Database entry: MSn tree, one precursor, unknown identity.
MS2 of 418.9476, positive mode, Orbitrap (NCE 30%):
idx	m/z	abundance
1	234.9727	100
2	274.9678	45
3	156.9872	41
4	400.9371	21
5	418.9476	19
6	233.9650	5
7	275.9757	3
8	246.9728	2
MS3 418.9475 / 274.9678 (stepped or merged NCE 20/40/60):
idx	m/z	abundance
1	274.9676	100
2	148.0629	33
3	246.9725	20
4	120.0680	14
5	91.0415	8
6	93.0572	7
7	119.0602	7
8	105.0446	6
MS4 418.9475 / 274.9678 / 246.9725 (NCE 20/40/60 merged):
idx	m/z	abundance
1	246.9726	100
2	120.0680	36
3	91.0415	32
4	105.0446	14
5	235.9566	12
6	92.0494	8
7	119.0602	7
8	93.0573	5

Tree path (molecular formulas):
C14H13ClIN2OS+, minus C6H5ClS gives C8H8IN2O+, minus CO gives C7H8IN2+
- PRECURSOR_TYPE: [M+H]+
- Neutral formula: C14H12ClIN2OS
- SMILES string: Cc1cc(I)cnc1NC(=O)CSc1ccc(Cl)cc1
